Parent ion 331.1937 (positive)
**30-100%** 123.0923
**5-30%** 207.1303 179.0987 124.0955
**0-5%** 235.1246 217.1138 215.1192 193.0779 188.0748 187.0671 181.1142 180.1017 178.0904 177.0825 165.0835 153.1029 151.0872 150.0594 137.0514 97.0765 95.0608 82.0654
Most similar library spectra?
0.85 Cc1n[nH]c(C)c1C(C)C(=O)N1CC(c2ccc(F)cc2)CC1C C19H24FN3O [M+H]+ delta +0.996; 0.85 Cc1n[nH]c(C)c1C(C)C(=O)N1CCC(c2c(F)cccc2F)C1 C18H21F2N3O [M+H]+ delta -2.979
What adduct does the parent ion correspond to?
[M+H]+
What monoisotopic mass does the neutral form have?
330.1856
Possible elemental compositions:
C18H23FN4O (+2.5 ppm), C10H22N10O3 (-3.7 ppm), C18H26N4S (-4.2 ppm), C15H27FN4OS (-7.7 ppm); 29 CHNOPSFCl formulas within 10 ppm
What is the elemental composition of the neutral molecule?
C18H23FN4O
State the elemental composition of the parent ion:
C18H24FN4O+
Fragment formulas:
207.1303 C12H16FN2+, 188.0748 C11H9FN2+, 187.0671 C11H8FN2+, 179.0987 C10H12FN2+, 165.0835 C9H10FN2+, 153.1029 C8H13N2O+
From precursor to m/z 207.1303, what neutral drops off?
C6H8N2O
Enter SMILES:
C(=O)(Nc1c(F)cccc1N1CCCC1)C(C)n1nc(C)cc1C
Which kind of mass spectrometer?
Bruker timsTOF Pro 2
CE:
40 eV
CCS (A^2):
176.8
